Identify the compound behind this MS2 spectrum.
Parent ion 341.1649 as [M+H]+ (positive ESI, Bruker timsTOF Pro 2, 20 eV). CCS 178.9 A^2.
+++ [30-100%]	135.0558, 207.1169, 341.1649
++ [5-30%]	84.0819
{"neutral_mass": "340.1569", "fragments": "207.1169 C8H19N2O2S+, 135.0558 C7H7N2O+, 84.0819 C5H10N+", "formula": "C15H24N4O3S", "smiles": "CCS(=O)(=O)N(C)C1CCN(C(=O)Nc2ccnc(C)c2)CC1"}
